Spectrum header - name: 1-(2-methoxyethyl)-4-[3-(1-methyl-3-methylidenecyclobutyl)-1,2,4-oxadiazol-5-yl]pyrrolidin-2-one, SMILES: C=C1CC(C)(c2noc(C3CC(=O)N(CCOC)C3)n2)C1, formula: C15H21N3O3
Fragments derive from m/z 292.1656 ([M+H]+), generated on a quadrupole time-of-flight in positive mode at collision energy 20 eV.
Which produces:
(292.166,999) C15H22N3O3+
(260.140,718) C14H18N3O2+
(177.103,472) C10H13N2O+
(180.078,395) C8H10N3O2+
(110.061,247) C6H8NO+
(138.056,151)
(123.093,147) C7H11N2+
(205.098,80) C11H13N2O2+
